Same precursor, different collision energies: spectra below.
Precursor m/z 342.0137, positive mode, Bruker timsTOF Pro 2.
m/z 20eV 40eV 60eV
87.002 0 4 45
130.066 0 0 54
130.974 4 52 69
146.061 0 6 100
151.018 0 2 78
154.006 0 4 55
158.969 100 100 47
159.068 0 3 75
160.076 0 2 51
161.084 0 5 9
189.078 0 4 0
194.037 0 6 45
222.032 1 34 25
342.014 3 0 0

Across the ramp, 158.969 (C4H3N2OS2+) is the base peak at the low end and 146.061 (C9H8NO+) at the high end.
ADDUCT: [M+H]+
FORMULA: C13H12ClN3O2S2
SMILES: s1cnnc1SCC(=O)N1CC(C)Oc2c(Cl)cccc21
NAME: 1-(8-chloro-2-methyl-3,4-dihydro-2H-1,4-benzoxazin-4-yl)-2-(1,3,4-thiadiazol-2-ylsulfanyl)ethan-1-one
